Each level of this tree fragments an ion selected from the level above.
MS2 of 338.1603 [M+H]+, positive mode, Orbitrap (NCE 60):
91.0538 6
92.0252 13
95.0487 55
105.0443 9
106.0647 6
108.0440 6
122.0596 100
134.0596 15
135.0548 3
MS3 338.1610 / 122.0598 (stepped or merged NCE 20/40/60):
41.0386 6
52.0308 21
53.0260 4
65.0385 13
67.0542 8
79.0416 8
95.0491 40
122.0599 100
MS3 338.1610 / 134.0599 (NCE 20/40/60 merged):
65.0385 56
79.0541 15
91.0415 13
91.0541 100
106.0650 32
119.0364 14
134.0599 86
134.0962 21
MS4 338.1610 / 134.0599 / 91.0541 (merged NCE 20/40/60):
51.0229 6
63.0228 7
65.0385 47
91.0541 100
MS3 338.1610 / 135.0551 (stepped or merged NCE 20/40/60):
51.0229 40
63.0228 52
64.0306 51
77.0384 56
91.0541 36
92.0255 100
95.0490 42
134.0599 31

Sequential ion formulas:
C18H20N5O2+, minus C10H12N4O gives C8H8NO+, minus CHNO gives C7H7+
Formula	C18H19N5O2
Smiles	CCN(C(=O)c1nnn(-c2ccc(OC)cc2)n1)c1ccccc1C
